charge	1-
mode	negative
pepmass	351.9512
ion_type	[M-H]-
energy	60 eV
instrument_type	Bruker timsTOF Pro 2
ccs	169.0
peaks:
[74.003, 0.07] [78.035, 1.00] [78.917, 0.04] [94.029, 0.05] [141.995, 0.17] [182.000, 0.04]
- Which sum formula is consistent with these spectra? C11H8BrN5O2S
- Determine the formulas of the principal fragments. 141.995 C5H4NO2S-; 78.917 Br-; 78.035 C5H4N-
- Functional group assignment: sulfonamide; pyridine; aryl bromide
- Best-matching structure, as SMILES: O=S(=O)(Nc1nc2ccc(Br)cn2n1)c1cccnc1
- Compound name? N-{6-bromo-[1,2,4]triazolo[1,5-a]pyridin-2-yl}pyridine-3-sulfonamide
